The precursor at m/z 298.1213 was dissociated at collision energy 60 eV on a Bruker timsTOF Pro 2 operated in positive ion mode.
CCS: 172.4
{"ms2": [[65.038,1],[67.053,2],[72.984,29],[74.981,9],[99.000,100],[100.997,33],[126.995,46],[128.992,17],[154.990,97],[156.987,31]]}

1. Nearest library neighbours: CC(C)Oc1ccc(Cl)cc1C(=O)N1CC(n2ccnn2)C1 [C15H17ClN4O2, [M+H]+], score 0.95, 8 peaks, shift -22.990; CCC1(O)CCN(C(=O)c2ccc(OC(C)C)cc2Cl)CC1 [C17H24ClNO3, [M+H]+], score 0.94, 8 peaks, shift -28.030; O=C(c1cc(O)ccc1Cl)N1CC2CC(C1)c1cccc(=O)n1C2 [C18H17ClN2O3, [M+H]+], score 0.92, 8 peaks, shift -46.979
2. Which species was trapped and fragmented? [M+H]+
3. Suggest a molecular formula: C15H20ClNO3
4. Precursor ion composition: C15H21ClNO3+
5. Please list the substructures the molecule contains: amide, alcohol, benzene ring, aryl chloride
6. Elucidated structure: CC(C)Oc1ccc(C(=O)NC2CC(C)(O)C2)c(Cl)c1
